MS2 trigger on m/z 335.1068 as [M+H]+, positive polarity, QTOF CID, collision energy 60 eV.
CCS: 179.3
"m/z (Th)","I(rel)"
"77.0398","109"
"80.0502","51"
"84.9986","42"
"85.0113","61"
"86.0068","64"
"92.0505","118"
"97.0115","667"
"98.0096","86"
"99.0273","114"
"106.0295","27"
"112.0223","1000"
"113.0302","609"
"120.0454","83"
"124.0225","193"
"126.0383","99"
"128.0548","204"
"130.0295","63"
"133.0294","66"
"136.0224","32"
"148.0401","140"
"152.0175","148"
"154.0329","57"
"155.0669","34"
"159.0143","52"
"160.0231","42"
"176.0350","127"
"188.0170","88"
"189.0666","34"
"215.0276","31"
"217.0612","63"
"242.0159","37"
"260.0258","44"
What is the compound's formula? C16H18N2O4S
Annotated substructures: carboxylic acid; amide; methoxy; benzene ring; thiazole
Resolved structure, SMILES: COCc1cc(NC(=O)c2scnc2C(C)C)cc(C(=O)O)c1
